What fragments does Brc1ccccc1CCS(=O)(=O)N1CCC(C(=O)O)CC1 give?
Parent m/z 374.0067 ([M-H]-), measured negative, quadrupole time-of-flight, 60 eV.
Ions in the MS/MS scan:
Dominant [30-100%] | 128.071
Intermediate [5-30%] | 149.047	78.918	64.972	63.963
CCS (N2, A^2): 174.5
